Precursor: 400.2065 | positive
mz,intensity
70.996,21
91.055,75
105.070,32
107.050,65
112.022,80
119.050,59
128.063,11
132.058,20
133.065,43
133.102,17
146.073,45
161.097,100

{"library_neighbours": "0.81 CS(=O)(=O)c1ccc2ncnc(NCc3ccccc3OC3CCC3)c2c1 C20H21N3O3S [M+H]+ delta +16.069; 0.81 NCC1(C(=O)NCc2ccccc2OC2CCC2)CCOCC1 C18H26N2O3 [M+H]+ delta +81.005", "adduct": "[M+H]+", "formula": "C22H29N3O2S", "fragments": "161.097 C11H13O+, 133.102 C10H13+, 133.065 C9H9O+, 119.050 C8H7O+, 112.022 C5H6NS+, 107.050 C7H7O+, 105.070 C8H9+, 91.055 C7H7+", "smiles": "C(=O)(NC1CC(C)(C)Oc2ccccc21)C1CCN(Cc2csc(C)n2)CC1", "instrument": "Bruker timsTOF Pro 2", "collision_energy": "60 eV", "ccs": "203.9"}
